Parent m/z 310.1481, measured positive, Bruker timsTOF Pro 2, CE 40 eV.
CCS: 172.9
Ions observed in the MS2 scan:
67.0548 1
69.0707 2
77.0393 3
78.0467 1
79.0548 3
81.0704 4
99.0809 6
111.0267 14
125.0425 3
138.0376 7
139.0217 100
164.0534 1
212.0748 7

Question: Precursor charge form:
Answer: [M+H]+
Question: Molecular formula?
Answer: C16H23NO3S
Question: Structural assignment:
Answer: Cc1cc(C(=O)N(CC2CCOCC2)C2COC2)c(C)s1
